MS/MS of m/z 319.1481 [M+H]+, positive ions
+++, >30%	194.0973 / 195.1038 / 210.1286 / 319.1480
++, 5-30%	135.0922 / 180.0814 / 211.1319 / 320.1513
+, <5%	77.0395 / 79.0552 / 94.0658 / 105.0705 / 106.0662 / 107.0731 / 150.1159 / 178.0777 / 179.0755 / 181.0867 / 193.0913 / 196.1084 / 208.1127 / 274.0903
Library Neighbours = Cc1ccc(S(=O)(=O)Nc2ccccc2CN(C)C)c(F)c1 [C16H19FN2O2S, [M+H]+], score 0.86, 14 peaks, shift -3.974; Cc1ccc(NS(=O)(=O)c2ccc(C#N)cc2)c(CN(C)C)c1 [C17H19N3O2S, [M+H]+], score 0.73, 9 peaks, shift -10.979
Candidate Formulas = C8H24FN6O2PS (+1.6 ppm), C17H22N2O2S (+2.0 ppm), C15H27O3PS (-3.2 ppm), C13H22N2O7 (-5.9 ppm); 45 CHNOPSFCl formulas within 10 ppm
Formula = C17H22N2O2S
Precursor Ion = C17H23N2O2S+
Fragments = 150.1159 C9H14N2+, 135.0922 C8H11N2+, 106.0662 C7H8N+
Smiles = S(=O)(=O)(Nc1ccccc1CN(C)C)c1ccc(C)cc1C
Instrument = Bruker timsTOF Pro 2
Collision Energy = stepped 20/40/60 eV
Ccs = 169.7
